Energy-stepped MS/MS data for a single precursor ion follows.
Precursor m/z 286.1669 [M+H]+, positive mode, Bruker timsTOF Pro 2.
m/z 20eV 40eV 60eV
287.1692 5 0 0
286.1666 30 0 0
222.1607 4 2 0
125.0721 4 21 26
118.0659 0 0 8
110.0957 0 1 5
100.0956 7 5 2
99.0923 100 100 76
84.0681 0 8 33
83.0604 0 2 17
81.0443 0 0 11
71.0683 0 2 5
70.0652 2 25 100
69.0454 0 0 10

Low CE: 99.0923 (C5H11N2+) most intense. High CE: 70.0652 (C4H8N+) most intense.
Annotate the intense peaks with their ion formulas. 125.0721 C6H9N2O+, 99.0923 C5H11N2+, 84.0681 C4H8N2+, 83.0604 C4H7N2+, 81.0443 C4H5N2+, 70.0652 C4H8N+
Which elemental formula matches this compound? C15H19N5O
Give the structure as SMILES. CN1CCNCC1C(=O)Nc1c[nH]nc1-c1ccccc1
